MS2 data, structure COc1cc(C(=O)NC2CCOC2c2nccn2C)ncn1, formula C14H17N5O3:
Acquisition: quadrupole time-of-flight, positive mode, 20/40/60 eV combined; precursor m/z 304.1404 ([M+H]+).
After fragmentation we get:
+++ (> 30 %): [176.0828, 304.1411]
++ (5–30 %): [83.0608, 95.0611, 121.0769, 123.0563, 123.0927, 133.0756, 151.0876, 164.0826, 194.0931, 204.0773, 222.0879, 286.1302]
+ (≤ 5 %): [109.0405, 109.0771, 111.0560, 122.0781, 148.0877, 274.1300]
CCS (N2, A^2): 170.1
